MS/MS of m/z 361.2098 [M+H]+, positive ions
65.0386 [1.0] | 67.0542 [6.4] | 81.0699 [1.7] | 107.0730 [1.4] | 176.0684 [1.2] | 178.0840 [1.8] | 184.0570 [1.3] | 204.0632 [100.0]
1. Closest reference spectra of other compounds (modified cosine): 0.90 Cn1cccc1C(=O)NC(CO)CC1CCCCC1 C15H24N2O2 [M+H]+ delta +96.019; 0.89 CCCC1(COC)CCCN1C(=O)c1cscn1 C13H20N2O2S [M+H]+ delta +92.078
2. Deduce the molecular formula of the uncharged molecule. C18H27F3N2O2
3. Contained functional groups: amide, alcohol, trifluoromethyl
4. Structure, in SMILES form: Cc1cc(C(=O)NC(CCO)C2CCCCC2)c(C)n1CC(F)(F)F
5. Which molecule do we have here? N-(1-cyclohexyl-3-hydroxypropyl)-2,5-dimethyl-1-(2,2,2-trifluoroethyl)-1H-pyrrole-3-carboxamide
6. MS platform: Orbitrap ID-X
7. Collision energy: 60% (normalized)
